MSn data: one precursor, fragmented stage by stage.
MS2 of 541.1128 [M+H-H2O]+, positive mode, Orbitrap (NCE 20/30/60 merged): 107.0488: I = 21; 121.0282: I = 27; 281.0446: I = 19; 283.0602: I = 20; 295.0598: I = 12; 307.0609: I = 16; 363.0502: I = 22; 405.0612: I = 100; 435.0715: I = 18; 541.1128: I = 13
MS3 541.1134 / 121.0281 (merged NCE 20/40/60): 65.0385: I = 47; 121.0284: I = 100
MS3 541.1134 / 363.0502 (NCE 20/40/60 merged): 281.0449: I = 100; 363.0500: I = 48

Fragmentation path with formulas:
C30H21O10+, minus C23H16O8 gives C7H5O2+
C30H21O10+, minus C10H10O3 gives C20H11O7+
FORMULA: C30H22O11
CLASS: 2-arylbenzofuran flavonoids
SMILES: O=C1c2c(O)cc(O)cc2OC12c1c(cc(O)c3c1OC(c1ccc(O)cc1)C(O)C3)OC2(O)c1ccc(O)cc1
